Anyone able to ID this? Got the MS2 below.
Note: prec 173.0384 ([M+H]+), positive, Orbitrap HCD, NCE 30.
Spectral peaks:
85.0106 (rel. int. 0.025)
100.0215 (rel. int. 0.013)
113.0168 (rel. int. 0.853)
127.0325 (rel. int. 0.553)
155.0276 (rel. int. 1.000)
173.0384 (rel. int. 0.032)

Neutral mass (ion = [M+H]+): 173.0384 - 1.0073 = 172.0311 Da.
Note: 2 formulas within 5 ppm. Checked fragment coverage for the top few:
C4H2F2N6 +1.3 ppm, 0%
C6H8N2O2S +2.8 ppm, 100%
C6H8N2O2S accounts for m/z 155.0276 as C6H7N2OS+, something the runner-up C4H2F2N6 cannot do.
Looks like C6H8N2O2S is the answer: fragments fit, +2.8 ppm, RDBE 4.
Observed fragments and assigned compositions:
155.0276 C6H7N2OS+, loss of water (H2O)
127.0325 C5H7N2S+, loss of formic acid (or H2O + CO) (CH2O2)
113.0168 C4H5N2S+, loss of acetic acid (C2H4O2)
Which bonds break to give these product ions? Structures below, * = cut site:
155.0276 *C(=O)CCc1csc(N)n1
127.0325 *CCc1csc(N)n1
113.0168 *Cc1csc(N)n1
Conclusion: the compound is C(Cc1csc(N)n1)C(=O)O, formula C6H8N2O2S.
